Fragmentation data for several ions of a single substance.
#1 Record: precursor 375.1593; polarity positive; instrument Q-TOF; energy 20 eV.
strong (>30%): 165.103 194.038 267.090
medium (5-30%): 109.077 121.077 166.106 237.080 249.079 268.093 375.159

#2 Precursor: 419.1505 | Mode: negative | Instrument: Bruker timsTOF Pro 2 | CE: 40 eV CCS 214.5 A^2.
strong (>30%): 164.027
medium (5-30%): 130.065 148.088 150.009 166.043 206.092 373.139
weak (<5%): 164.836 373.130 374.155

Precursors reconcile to 374.1520 from 375.1593 as [M+H]+, 374.1523 from 419.1505 as [M+HCOO]-.
1. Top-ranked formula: C19H23ClN4O2
2. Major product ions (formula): from the [M+HCOO]- precursor, 206.092 C10H12N3O2-, 166.043 C9H9ClN-, 164.027 C9H7ClN-, 148.088 C8H10N3-, 130.065 C9H8N-
3. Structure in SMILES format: Cn1nccc1C1CC(NC(=O)N2CCc3cccc(Cl)c3C2)CCO1
